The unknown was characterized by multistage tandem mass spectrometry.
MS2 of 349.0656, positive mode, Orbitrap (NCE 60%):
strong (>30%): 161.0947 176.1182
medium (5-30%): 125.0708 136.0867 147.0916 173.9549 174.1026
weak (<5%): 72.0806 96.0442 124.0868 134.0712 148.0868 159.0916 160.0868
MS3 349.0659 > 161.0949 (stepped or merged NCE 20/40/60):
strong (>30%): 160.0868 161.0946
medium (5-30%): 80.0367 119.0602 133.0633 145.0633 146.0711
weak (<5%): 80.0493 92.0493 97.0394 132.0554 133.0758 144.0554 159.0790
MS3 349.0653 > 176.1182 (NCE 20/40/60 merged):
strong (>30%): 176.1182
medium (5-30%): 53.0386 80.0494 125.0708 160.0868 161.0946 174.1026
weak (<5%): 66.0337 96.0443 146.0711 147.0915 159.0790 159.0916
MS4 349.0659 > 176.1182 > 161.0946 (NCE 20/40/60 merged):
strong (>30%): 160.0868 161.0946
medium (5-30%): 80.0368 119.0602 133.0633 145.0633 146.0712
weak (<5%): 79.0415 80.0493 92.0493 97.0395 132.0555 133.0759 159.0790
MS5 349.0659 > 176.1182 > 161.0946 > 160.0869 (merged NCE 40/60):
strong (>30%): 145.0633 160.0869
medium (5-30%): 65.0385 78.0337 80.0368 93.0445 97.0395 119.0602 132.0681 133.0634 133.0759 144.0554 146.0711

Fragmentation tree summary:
C15H18BrN4O+ -(C6H7BrNO)-> C9H11N3+
C15H18BrN4O+ -(C5H4BrNO)-> C10H14N3+ -(CH3)-> C9H11N3+ -(H)-> C9H10N3+
adduct: [M+H]+
formula: C15H17BrN4O
smiles: CCc1cnc(N2CCC(Oc3ccncc3Br)C2)nc1
